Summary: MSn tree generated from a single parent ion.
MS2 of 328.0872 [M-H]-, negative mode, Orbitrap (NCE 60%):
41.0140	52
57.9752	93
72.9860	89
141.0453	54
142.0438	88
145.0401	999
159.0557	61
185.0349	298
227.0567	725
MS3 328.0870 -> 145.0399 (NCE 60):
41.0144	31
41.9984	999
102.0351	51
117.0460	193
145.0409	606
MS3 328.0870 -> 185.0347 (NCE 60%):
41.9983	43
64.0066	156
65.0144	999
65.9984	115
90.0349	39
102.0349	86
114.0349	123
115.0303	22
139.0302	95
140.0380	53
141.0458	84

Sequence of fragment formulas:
C15H14N5O2S- -(C7H9N3OS)-> C8H5N2O-
C15H14N5O2S- -(C5H9N3S)-> C10H5N2O2-
Based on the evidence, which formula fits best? C15H15N5O2S
Substance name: 2-(4-Oxo-4H-quinazolin-3-yl)-N-(5-propyl-[1,3,4]thiadiazol-2-yl)-acetamide
Deduced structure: n1cn(CC(=O)Nc2nnc(CCC)s2)c(=O)c2ccccc12
